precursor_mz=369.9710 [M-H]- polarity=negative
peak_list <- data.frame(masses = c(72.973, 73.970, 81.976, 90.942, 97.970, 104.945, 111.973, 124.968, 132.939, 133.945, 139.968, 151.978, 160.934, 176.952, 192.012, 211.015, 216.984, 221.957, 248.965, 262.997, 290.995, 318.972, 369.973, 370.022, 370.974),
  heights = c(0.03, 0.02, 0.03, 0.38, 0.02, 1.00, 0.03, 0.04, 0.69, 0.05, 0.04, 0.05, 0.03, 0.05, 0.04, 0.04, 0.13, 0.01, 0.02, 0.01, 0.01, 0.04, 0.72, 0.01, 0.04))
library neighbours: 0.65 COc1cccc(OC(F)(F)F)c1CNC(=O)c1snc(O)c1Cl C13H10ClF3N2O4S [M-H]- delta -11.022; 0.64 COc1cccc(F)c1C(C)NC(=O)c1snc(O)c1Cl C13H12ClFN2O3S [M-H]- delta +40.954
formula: C11H9ClF3N3O2S2
smiles: CC(C)(NC(=O)c1snc(O)c1Cl)c1nc(C(F)(F)F)cs1
name: 4-chloro-3-hydroxy-N-{2-[4-(trifluoromethyl)-1,3-thiazol-2-yl]propan-2-yl}-1,2-thiazole-5-carboxamide
instrument: Bruker timsTOF Pro 2
collision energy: 40 eV
ccs: 180.7
